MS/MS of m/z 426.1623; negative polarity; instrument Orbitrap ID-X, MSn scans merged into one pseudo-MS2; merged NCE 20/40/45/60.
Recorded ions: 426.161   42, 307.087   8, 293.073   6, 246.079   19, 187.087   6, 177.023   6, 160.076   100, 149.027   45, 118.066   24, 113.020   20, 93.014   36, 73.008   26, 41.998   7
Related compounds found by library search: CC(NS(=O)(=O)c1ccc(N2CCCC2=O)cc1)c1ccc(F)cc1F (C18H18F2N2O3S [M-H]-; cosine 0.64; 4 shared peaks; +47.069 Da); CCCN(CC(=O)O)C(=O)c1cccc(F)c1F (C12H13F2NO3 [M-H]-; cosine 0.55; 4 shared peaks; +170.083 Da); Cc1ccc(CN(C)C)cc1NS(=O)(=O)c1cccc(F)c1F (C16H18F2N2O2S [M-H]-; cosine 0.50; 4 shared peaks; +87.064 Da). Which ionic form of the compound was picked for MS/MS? [M-H]-. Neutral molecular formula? C23H23F2N3O3. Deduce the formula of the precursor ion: C23H22F2N3O3-. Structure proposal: CC(=O)Nc1ccc2c(c1)CN(C(=O)c1c(F)cccc1F)C(C(=O)N1CCCC1)C2. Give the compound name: N-[2-(2,6-DIFLUOROBENZOYL)-3-(PYRROLIDINE-1-CARBONYL)-1,2,3,4-TETRAHYDROISOQUINOLIN-7-YL]ACETAMIDE.
